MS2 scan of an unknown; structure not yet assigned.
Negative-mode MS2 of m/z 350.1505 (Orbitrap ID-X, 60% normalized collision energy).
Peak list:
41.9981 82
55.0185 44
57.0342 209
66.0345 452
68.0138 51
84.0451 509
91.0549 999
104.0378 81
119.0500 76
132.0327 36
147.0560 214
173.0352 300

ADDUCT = [M-H]-
FORMULA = C20H21N3O3
SMILES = Cc1nc2cc(NC(=O)N3CCOC(Cc4ccccc4)C3)ccc2o1
